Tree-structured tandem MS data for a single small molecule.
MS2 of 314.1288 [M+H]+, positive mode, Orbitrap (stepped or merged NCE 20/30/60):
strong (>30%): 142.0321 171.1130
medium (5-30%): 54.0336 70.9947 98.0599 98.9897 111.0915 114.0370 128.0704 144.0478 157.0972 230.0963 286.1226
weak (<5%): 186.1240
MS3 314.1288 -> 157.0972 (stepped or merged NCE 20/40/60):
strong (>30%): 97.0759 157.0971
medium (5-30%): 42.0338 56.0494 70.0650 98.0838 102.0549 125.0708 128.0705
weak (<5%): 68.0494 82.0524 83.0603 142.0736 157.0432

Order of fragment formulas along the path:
C12H20N5O3S+ -(C5H7N3OS)-> C7H13N2O2+
What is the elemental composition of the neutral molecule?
C12H19N5O3S
Proposed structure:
COC(=O)N1CCN(CCNC(=O)c2snnc2C)CC1
